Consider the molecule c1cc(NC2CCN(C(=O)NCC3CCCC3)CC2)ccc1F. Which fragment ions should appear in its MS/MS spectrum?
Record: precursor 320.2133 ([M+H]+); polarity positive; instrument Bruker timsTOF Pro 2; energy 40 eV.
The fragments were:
67.055 / 3 C5H7+
82.065 / 2 C5H8N+
83.086 / 2 C6H11+
84.081 / 100 C5H10N+
110.060 / 3 C6H8NO+
122.041 / 18 C7H5FN+
137.064 / 7 C8H8FN+
150.072 / 27 C9H9FN+
176.088 / 8 C11H11FN+
193.078 / 98 C10H10FN2O+
CCS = 179.8
